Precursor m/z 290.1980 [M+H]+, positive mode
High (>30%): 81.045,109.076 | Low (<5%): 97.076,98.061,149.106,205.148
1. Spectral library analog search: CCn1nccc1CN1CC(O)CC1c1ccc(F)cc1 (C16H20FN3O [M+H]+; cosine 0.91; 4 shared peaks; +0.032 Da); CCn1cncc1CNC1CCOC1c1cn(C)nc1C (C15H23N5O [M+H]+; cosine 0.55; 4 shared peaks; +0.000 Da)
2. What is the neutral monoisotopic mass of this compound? 289.1903
3. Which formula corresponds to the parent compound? C15H23N5O
4. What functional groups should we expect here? secondary amine, pyrazole
5. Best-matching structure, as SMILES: CCn1cc(CNC2CCOC2c2cnn(C)c2C)cn1
6. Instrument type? Bruker timsTOF Pro 2
7. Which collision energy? 40 eV
8. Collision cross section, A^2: 170.9
